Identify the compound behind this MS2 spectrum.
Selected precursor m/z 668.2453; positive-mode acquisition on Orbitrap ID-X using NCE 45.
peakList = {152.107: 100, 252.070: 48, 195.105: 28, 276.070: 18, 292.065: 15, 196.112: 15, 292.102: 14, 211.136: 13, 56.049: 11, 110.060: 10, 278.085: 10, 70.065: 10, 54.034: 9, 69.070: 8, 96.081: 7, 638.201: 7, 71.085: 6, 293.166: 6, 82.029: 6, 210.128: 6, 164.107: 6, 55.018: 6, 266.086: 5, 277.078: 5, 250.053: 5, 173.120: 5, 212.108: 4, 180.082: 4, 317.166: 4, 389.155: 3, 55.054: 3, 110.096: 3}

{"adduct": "[M]+", "fragments": "292.102 C15H18NO3S+; 276.070 C14H14NO3S+; 252.070 C12H14NO3S+; 152.107 C9H14NO+; 56.049 C3H6N+", "formula": "C34H42N3O7S2+", "smiles": "C#CCNC(=O)CCCCC[N+]1=C(C=CC=C2N(CC)c3ccc(S(=O)(=O)O)cc3C2(C)C)C(C)(C)c2cc(S(=O)(=O)O)ccc21", "name": "Cy3-YNE"}
